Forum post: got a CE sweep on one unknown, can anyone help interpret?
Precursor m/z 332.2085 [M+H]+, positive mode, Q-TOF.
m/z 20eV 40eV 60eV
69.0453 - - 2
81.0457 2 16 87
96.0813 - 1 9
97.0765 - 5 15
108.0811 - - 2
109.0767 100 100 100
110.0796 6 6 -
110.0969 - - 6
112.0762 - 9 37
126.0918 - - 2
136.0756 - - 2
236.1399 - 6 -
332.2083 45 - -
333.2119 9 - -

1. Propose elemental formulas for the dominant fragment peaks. 112.0762 C6H10NO+, 109.0767 C6H9N2+, 97.0765 C5H9N2+, 81.0457 C4H5N2+
2. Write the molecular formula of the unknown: C17H25N5O2
3. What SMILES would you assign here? CCn1cncc1CN1CCCC(O)(Cc2nc(C3CC3)no2)C1
4. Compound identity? 3-[(3-cyclopropyl-1,2,4-oxadiazol-5-yl)methyl]-1-[(1-ethyl-1H-imidazol-5-yl)methyl]piperidin-3-ol
